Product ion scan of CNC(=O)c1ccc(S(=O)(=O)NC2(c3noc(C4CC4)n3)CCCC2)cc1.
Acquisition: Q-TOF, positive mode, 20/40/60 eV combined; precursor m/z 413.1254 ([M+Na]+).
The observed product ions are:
strong (>30%): 413.126 303.078
medium (5-30%): 281.097
weak (<5%): 134.059
Ion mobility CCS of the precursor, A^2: 204.6
